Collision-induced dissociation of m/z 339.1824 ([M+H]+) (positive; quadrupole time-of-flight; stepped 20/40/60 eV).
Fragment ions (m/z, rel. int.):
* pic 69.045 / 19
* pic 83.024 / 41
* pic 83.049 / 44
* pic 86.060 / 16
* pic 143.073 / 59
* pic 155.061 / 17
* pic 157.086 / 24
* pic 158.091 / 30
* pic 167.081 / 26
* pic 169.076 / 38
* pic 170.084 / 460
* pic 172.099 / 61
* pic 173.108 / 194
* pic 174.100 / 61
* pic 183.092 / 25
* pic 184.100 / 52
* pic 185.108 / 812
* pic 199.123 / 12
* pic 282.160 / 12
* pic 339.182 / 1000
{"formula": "C19H22N4O2", "smiles": "Cc1noc(C2OCCC2CNc2c(C)cnc3c(C)cccc23)n1"}
